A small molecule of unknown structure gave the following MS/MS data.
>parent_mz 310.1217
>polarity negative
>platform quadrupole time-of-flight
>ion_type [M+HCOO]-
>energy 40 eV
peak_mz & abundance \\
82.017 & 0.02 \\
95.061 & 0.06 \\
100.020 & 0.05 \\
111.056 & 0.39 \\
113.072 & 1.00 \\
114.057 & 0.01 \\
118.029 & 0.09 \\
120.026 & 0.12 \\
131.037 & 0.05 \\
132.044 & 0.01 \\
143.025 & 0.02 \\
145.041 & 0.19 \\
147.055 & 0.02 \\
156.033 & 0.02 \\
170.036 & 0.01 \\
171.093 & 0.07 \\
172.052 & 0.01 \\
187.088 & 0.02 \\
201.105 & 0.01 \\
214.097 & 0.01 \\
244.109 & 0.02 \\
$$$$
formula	C13H16FN3O2
smiles	CCC(CO)NC(=O)NCc1cc(C#N)ccc1F
